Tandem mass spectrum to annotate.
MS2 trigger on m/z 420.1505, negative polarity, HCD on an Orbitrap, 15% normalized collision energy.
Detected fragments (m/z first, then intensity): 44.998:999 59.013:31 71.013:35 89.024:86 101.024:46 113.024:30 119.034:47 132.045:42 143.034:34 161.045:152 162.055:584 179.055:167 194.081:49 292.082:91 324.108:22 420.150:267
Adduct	[M+HCOO]-
Neutral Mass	375.1529
Precursor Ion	C17H26NO11-
Fragments	179.055 C6H11O6-, 162.055 C9H8NO2-, 44.998 CHO2-
Formula	C16H25NO9
Rdbe	5
Class	Organic oxygen compounds / Organooxygen compounds
Np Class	Amino acids and Peptides / Amino acid glycosides
Groups	alcohol, methoxy, nitrile, glycoside
Name	Simmondsin
Smiles	COC1CC(OC2OC(CO)C(O)C(O)C2O)C(=CC#N)C(O)C1OC
